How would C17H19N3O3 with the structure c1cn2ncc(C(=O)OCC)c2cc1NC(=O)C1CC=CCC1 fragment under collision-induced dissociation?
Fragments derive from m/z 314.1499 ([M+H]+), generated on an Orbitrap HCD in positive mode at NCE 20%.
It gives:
m/z          I [%]
314.1497     100
268.1081     18
286.1190     10
206.0922     9
81.0693      6
178.0606     5
